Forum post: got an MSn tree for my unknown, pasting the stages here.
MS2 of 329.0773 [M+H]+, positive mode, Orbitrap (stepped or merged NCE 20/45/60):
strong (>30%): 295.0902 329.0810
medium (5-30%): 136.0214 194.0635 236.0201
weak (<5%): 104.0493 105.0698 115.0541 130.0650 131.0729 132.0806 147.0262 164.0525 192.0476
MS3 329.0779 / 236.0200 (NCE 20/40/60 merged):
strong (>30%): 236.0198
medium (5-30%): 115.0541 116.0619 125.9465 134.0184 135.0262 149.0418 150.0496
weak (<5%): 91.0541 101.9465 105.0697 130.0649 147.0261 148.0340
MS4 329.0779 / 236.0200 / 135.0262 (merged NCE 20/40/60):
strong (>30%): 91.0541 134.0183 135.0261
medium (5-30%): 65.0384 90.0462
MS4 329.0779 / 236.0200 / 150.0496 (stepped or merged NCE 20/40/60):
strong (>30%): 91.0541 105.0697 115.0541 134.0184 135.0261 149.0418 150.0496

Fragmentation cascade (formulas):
C17H17N2OS2+, minus C6H7N gives C11H10NOS2+
Formula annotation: C17H16N2OS2. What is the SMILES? CC1CCc2sc3nc(S)n(-c4ccccc4)c(=O)c3c2C1.
